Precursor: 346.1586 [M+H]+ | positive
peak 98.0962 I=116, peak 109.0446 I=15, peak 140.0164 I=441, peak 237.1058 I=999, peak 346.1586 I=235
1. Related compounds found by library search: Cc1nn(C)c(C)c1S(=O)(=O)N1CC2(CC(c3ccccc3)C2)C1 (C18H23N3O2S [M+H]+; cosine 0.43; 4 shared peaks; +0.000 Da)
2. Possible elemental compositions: C18H23N3O2S (+0.7 ppm), C16H25FNO4P (+2.3 ppm), C10H27N5O4S2 (+2.5 ppm); 29 CHNOPSFCl formulas within 5 ppm
3. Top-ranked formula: C18H23N3O2S
4. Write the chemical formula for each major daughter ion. 237.1058 C12H17N2OS+; 140.0164 C6H6NOS+; 98.0962 C6H12N+
5. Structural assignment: Cc1nc(C)c(C(=O)N2CCC(COc3ncccc3C)CC2)s1
6. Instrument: Orbitrap ID-X
7. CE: NCE 15%
